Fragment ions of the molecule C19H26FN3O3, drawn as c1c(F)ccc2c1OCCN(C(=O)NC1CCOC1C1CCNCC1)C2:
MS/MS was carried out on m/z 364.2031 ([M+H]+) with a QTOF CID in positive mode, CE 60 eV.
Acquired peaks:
s [>30%]: 110.097 [C7H12N+], 123.061 [C8H8F+], 125.040 [C7H6FO+], 151.056 [C9H8FO+], 197.129 [C10H17N2O2+]
m [5-30%]: 77.039 [C6H5+], 79.054 [C6H7+], 82.066 [C5H8N+], 97.045 [C6H6F+], 108.082, 109.045 [C7H6F+], 154.124 [C9H16NO+]
Ion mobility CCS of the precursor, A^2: 180.2
